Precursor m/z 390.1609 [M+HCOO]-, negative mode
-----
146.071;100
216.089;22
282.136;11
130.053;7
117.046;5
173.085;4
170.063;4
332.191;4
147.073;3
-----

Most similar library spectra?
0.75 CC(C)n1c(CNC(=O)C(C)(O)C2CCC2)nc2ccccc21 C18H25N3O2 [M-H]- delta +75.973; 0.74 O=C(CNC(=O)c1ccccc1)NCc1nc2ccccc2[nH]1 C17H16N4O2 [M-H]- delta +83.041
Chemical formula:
C17H23N5OS
Main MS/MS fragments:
282.136 C15H16N5O-, 216.089 C10H10N5O-, 170.063 C8H12NOS-, 146.071 C8H8N3-, 117.046 C7H5N2-
What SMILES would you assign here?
CCSC1CCC(NC(=O)NCc2cccc(-n3cncn3)c2)C1
Which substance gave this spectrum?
3-[3-(ethylsulfanyl)cyclopentyl]-1-{[3-(1H-1,2,4-triazol-1-yl)phenyl]methyl}urea
Which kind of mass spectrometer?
Bruker timsTOF Pro 2
Which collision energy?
40 eV
CCS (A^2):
194.2
